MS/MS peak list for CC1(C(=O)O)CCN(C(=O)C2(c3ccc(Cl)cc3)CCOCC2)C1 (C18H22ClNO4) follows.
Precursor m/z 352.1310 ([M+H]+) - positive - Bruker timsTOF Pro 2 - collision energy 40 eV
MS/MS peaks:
+++ (>30%) | 125.016 [C7H6Cl+], 137.016 [C8H6Cl+], 139.032 [C8H8Cl+], 151.032 [C9H8Cl+], 165.048 [C10H10Cl+], 195.058 [C11H12ClO+]
++ (5-30%) | 129.071 [C10H9+], 130.080 [C10H10+], 142.079 [C11H10+], 167.027 [C9H8ClO+], 167.064 [C10H12Cl+], 177.048 [C11H10Cl+]
